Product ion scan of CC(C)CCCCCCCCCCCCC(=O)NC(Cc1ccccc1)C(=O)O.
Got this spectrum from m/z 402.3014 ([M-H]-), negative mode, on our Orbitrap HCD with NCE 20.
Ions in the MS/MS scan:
402.2989	100
164.0716	19	C9H10NO2-
147.0452	2	C9H7O2-
